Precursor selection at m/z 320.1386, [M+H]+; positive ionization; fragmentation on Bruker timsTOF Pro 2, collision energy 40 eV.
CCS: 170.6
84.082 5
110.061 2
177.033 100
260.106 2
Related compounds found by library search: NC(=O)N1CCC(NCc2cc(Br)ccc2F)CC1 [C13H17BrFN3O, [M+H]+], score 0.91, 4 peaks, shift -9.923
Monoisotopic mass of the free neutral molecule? 319.1308
State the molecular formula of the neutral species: C14H17F4N3O
Formula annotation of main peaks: 84.082 C5H10N+
Structure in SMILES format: NC(=O)N1CCC(NCc2ccc(F)c(C(F)(F)F)c2)CC1
